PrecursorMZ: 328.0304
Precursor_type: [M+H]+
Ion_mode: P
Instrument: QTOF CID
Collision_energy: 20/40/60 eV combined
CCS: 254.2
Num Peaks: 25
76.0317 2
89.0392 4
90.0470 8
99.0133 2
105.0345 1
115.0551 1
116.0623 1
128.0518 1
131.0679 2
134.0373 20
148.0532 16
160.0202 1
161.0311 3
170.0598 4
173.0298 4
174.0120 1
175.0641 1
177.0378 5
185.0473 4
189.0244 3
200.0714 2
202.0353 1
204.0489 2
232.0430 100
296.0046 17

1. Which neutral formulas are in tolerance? C13H13NO5S2 (-1.2 ppm), C12H13Cl2F2NO3 (-2.8 ppm), C11H10N3O7P (-7.7 ppm), C7H13Cl2F2N3O5 (+9.5 ppm), C9H4F3N9S (-9.6 ppm); 91 CHNOPSFCl formulas within 10 ppm
2. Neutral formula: C13H13NO5S2
3. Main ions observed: 296.0046 C12H10NO4S2+, 148.0532 C9H8O2+, 134.0373 C8H6O2+, 90.0470 C7H6+, 89.0392 C7H5+
4. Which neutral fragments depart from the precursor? CH4O (methanol) to 296.0046
5. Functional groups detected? ester, methoxy, sulfonamide, benzene ring, thiophene
6. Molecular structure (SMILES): COC(=O)c1ccc(S(=O)(=O)Nc2ccsc2)cc1OC
